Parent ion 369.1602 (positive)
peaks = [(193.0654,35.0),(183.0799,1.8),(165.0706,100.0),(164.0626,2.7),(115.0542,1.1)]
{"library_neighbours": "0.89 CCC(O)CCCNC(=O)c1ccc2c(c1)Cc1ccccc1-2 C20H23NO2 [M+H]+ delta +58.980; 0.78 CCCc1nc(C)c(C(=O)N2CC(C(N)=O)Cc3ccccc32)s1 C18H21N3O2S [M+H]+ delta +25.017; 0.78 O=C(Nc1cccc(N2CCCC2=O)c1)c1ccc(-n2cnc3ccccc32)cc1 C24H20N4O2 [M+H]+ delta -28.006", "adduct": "[M+H]+", "neutral_mass": "368.1525", "formula": "C24H20N2O2", "fragments": "193.0654 C14H9O+, 165.0706 C13H9+", "smiles": "NC(=O)C1Cc2ccccc2CN1C(=O)c1ccc2c(c1)-c1ccccc1C2", "instrument": "Bruker timsTOF Pro 2", "collision_energy": "60 eV", "ccs": "280.7"}
